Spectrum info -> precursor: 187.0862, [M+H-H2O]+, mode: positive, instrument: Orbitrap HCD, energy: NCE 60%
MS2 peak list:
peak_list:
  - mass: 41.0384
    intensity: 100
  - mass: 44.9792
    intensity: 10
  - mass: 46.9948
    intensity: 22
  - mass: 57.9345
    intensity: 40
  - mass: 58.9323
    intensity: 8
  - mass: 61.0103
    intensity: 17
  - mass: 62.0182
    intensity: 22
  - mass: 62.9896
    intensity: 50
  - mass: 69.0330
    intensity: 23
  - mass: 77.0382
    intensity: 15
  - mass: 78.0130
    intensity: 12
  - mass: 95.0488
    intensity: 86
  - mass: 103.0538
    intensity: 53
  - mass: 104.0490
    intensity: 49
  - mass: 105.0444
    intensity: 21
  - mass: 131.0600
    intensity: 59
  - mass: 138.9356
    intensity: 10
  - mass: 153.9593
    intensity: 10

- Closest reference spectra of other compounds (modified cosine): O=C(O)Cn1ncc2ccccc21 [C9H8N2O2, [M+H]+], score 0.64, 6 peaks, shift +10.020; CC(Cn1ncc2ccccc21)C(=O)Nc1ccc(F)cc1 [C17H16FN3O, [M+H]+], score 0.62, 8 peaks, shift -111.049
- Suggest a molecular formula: C11H12N2O2
- Give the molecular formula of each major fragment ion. 131.0600 C8H7N2+; 77.0382 C6H5+; 69.0330 C4H5O+; 41.0384 C3H5+
- In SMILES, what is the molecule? CC(Cn1ncc2ccccc21)C(=O)O
- Name: 3-(1H-indazol-1-yl)-2-methylpropanoic acid
